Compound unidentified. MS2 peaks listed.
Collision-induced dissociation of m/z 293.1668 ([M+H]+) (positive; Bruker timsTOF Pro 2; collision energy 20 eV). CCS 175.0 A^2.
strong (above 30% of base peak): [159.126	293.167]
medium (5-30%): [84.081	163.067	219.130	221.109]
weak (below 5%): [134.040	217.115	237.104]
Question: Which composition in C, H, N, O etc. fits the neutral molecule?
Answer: C16H21FN2O2
Question: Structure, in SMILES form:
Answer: COCC1CN(Cc2ccc(C#N)c(F)c2)CC(C)(C)O1
